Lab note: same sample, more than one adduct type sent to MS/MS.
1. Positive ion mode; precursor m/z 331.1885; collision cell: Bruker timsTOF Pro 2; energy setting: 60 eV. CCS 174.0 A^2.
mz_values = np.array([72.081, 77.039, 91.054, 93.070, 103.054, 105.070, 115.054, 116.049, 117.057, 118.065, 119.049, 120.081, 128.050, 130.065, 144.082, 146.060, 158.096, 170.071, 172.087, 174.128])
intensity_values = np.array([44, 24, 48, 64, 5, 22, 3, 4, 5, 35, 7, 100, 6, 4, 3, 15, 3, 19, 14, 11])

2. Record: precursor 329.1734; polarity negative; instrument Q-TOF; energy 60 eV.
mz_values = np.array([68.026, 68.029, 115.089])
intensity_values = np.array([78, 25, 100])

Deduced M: 330.1812 from 331.1885 as [M+H]+; 330.1807 from 329.1734 as [M-H]-.
FORMULA	C16H22N6O2
FRAGMENTS	from the [M-H]- precursor, 115.089 C5H11N2O-; 68.026 C2H2N3-
SMILES	CC(C)C(NC(N)=O)C(=O)NCc1ccccc1Cn1cncn1
NAME	2-(carbamoylamino)-3-methyl-N-({2-[(1H-1,2,4-triazol-1-yl)methyl]phenyl}methyl)butanamide
